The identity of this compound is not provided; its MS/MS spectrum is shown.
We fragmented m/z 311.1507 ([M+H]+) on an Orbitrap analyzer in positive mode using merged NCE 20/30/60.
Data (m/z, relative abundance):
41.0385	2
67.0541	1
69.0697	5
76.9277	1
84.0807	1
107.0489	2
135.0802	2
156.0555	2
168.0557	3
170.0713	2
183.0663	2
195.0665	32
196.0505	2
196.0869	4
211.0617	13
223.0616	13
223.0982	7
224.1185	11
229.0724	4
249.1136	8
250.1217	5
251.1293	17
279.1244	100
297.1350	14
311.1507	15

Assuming [M+H]+, subtracting the adduct gives 311.1507 - 1.0073 = 310.1434 Da for the neutral.
5 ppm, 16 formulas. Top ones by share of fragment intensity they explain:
C8H20FN8O2P +1.1 ppm, 84%
C17H18N4O2 +1.4 ppm, 98%
C9H19F5N4O2 +2.0 ppm, 85%
C13H23FO7 +2.1 ppm, 88%
Note: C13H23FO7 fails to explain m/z 224.1185, but C17H18N4O2 accounts for it as C14H14N3+.
Most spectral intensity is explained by C17H18N4O2; it sits at +1.4 ppm with RDBE 11.
Explaining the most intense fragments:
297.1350 C16H17N4O2+, loss of CH2
279.1244 C16H15N4O+, loss of methanol (CH4O)
251.1293 C15H15N4+, loss of C2H4O2
224.1185 C14H14N3+, loss of C3H5NO2
223.0616 C12H7N4O+, loss of C5H12O
211.0617 C11H7N4O+, loss of C6H12O
195.0665 C11H7N4+, loss of C6H12O2
Candidate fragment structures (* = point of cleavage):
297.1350 *OC(=O)C(C#N)c1nc2ccccc2nc1N1CCCCC1
279.1244 *C(=O)C(C#N)c1nc2ccccc2nc1N1CCCCC1
251.1293 *C(C#N)c1nc2ccccc2nc1N1CCCCC1
224.1185 *C(*)c1nc2ccccc2nc1N1CCCCC1
What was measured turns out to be COC(=O)C(C#N)c1nc2ccccc2nc1N1CCCCC1, i.e. C17H18N4O2.
